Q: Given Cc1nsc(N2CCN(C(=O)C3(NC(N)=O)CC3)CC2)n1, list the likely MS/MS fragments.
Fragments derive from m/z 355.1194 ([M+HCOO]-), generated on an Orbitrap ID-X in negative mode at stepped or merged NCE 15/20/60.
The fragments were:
Minor [0-5%] | 71.991
Moderate [5-30%] | 41.998 [CNO-], 61.988, 110.072 [C5H8N3-], 183.071 [C7H11N4S-], 266.108 [C11H16N5OS-], 309.114 [C12H17N6O2S-], 355.119
Major [30-100%] | 44.998, 125.036 [C5H5N2O2-]
